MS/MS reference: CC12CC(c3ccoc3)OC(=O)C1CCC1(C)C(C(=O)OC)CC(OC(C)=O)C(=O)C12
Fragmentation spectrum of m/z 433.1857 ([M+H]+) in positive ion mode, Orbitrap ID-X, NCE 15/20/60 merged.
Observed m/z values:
# > 30 %
373.1641
# 5–30 %
81.0330, 107.0848, 145.1004, 287.0548, 295.1339, 297.1490, 313.1433, 341.1372, 355.1541
